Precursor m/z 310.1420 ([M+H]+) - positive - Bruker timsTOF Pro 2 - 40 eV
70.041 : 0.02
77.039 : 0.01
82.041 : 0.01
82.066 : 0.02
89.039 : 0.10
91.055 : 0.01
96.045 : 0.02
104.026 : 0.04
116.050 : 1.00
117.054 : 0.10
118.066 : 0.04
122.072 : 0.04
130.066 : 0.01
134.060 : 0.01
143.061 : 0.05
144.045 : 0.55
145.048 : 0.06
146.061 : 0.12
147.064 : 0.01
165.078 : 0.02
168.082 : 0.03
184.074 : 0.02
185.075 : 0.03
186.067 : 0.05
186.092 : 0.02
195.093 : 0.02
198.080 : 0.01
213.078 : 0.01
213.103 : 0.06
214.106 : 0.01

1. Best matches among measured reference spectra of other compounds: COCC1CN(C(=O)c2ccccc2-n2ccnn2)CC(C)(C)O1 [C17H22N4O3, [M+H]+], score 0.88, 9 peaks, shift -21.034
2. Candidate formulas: C15H15N7O (+3.0 ppm), C9H17F2N7O3 (-4.4 ppm), C17H24ClNS (+9.5 ppm); 34 CHNOPSFCl formulas within 10 ppm
3. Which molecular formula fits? C15H15N7O
4. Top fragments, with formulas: 146.061 C9H8NO+, 144.045 C9H6NO+, 116.050 C8H6N+
5. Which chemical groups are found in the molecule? amide, benzene ring, pyrrolidine
6. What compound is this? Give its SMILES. O=C(c1ccccc1-n1ccnn1)N1CCC(n2cncn2)C1
